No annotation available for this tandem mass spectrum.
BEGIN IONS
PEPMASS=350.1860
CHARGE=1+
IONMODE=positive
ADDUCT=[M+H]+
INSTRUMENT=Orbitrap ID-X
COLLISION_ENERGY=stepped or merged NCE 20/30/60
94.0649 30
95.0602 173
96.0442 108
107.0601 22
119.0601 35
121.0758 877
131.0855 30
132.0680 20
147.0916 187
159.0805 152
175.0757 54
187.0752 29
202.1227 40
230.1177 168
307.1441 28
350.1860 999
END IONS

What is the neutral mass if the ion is [M+H]+? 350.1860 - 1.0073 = 349.1787 Da.
Candidates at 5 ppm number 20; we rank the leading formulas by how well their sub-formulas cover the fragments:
C21H23N3O2 -0.9 ppm, 100%
C18H24FN3O3 -4.1 ppm, 100%
C12H25FN7O2P -1.2 ppm, 98%
C11H21F2N9O2 +0.3 ppm, 89%
C14H20FN9O +3.5 ppm, 86%
Candidate C21H23N3O2 preferred (-0.9 ppm, RDBE 12); candidates such as C18H24FN3O3 achieve the same coverage only with more heteroatom kinds.
Assign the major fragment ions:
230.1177 C14H16NO2+, loss of C7H8N2
202.1227 C13H16NO+, loss of C8H8N2O
175.0757 C11H11O2+, loss of C10H13N3
159.0805 C11H11O+, loss of C10H13N3O
147.0916 C9H11N2+, loss of C12H13NO2
121.0758 C7H9N2+, loss of C14H15NO2
95.0602 C5H7N2+, loss of C16H17NO2
Fragment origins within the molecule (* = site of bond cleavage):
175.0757 *c1cc(=O)oc2cc(C)cc(C)c12
147.0916 *CCN(CC*)c1ccccn1
Spectrum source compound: Cc1cc(C)c2c(CN3CCN(c4ccccn4)CC3)cc(=O)oc2c1, C21H23N3O2.
Closely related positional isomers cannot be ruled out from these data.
